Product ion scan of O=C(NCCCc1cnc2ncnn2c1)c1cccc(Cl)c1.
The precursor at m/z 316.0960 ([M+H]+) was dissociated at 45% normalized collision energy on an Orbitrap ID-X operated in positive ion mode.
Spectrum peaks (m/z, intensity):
STRONG at m/z 135.0663 [C6H7N4+],138.9942 [C7H4ClO+].
MEDIUM at m/z 161.0820 [C8H9N4+],316.0959 [C15H15ClN5O+].
WEAK at m/z 205.0274.
